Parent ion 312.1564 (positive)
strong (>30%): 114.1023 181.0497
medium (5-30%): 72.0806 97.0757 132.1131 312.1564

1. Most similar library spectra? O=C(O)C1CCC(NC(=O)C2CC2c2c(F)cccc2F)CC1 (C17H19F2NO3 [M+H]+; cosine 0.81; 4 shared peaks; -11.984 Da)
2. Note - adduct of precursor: [M+H]+
3. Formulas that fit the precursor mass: C7H18F5N7O (-0.6 ppm), C20H19F2N (+1.8 ppm), C13H27FNO2PS (+2.3 ppm), C14H21N3O5 (+3.2 ppm); 15 CHNOPSFCl formulas within 5 ppm
4. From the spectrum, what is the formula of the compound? C14H21N3O5
5. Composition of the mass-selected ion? C14H22N3O5+
6. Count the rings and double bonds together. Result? 6
7. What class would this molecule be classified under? Benzenoids > Benzene and substituted derivatives > Benzoic acids and derivatives
8. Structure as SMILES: c1(O)c(OC)cc(C(=O)OCCCCN=C(N)N)cc1OC
9. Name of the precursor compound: Leonurine
10. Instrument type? Orbitrap ID-X
11. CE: 30% (normalized)
